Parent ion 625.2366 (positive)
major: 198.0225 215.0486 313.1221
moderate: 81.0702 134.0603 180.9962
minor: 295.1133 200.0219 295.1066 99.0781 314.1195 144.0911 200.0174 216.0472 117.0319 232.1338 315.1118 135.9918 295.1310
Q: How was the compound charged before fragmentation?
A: [2M+H]+
Q: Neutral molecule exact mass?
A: 312.1144
Q: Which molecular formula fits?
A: C14H20N2O4S
Q: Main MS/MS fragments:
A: 215.0486 C8H11N2O3S+, 198.0225 C8H8NO3S+, 180.9962 C8H5O3S+, 134.0603 C8H8NO+, 81.0702 C6H9+
Q: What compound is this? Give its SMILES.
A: O=S(N)(=O)c1ccc(C)cc1C(=O)NC1CCCOCC1
Q: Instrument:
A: Bruker timsTOF Pro 2
Q: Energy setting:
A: 60 eV
Q: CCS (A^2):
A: 239.3
